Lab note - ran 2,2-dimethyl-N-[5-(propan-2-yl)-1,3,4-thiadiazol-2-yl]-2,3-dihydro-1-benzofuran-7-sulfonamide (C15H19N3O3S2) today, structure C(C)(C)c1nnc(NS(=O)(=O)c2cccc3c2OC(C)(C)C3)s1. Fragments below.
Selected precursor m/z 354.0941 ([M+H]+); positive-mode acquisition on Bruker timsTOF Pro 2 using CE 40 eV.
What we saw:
m/z 91.0547: I = 34 / 107.0495: I = 7 / 117.0706: I = 10 / 119.0864: I = 60 / 129.0706: I = 6 / 131.0502: I = 11 / 132.0581: I = 13 / 135.0816: I = 7 / 144.0600: I = 100 / 146.0738: I = 23 / 147.0815: I = 28 / 163.0765: I = 11 / 165.0378: I = 5 / 168.9961: I = 8 / 193.0328: I = 22 / 211.0432: I = 12
CCS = 177.9
